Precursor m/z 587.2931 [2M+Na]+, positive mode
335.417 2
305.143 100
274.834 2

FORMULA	C13H22N4OS
INSTRUMENT	Bruker timsTOF Pro 2
COLLISION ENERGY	20 eV
CCS	234.2
